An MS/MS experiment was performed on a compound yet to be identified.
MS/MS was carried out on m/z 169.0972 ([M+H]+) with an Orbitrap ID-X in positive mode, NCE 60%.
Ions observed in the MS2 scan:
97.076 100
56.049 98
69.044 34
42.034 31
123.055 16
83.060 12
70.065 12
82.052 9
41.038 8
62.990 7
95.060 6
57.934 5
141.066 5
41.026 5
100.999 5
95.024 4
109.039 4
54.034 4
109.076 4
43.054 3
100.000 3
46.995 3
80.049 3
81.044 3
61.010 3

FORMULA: C8H12N2O2
SMILES: CCn1nc(C)c(C(=O)O)c1C
